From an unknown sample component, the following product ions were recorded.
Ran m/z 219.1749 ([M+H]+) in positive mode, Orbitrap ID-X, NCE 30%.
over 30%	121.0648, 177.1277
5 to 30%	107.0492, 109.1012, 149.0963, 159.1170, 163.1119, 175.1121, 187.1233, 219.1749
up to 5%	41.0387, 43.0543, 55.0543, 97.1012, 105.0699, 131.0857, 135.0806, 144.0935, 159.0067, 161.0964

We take [M+H]+, so the intact neutral weighs 219.1749 - 1.0073 = 218.1676 Da.
The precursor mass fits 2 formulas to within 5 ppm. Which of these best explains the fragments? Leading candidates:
C15H22O +2.6 ppm, 95%
C12H23FO2 -2.7 ppm, 4%
On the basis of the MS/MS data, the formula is C15H22O (+2.6 ppm; 5 rings and double bonds).
Which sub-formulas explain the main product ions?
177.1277 C12H17O+, loss of C3H6
163.1119 C11H15O+, loss of C4H8
159.1170 C12H15+, loss of C3H8O
121.0648 C8H9O+, loss of C7H14
107.0492 C7H7O+, loss of C8H16
Q: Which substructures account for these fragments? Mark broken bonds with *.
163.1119 *CC1=CC(=O)C2C(C1(*)C)C2(C)C
So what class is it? Sesquiterpenoids
What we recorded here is Aristolone, with formula C15H22O and SMILES CC1CCCC2=CC(=O)C3C(C3(C)C)C21C.
